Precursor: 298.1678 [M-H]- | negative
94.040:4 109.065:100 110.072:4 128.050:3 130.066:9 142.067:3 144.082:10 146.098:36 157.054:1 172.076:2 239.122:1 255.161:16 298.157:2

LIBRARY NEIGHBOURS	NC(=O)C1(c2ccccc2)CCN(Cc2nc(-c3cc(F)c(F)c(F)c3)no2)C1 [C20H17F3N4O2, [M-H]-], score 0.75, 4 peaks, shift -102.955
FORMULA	C16H21N5O
SMILES	CCc1nc(CN2c3ccccc3C(C(N)=O)CC2C)n[nH]1
INSTRUMENT	Bruker timsTOF Pro 2
COLLISION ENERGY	40 eV
CCS	181.3
